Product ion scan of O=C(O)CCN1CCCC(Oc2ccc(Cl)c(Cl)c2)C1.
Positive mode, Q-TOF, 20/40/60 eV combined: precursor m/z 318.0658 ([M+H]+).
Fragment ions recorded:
above 30% of base peak | 96.082 156.103 258.045 318.066
5-30% | 97.089
below 5% | 82.066 86.061 128.072
